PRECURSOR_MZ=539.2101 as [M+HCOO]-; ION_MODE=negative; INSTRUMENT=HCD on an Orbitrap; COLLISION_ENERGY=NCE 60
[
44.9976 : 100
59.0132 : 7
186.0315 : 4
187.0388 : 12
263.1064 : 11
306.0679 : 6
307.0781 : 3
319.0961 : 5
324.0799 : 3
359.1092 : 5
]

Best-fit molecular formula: C26H32F2O7. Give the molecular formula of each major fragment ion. 59.0132 C2H3O2-, 44.9976 CHO2-. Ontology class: Lipids and lipid-like molecules > Steroids and steroid derivatives > Pregnane steroids. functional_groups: ester; ketone; alcohol; steroid-type tetracycle. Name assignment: fluocinonide. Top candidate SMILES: CC(=O)OCC(=O)C12OC(C)(C)OC1CC1C3CC(F)C4=CC(=O)C=CC4(C)C3(F)C(O)CC12C.
